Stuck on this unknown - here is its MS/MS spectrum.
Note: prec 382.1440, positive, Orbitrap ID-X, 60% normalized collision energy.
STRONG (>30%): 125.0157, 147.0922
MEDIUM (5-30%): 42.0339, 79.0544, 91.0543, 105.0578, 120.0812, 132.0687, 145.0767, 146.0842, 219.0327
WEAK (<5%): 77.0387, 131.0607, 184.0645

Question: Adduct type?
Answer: [M+H]+
Question: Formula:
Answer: C20H20ClN5O
Question: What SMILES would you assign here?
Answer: CN(C)c1ccc(C=NNC(=O)c2ccn(Cc3ccc(Cl)cc3)n2)cc1
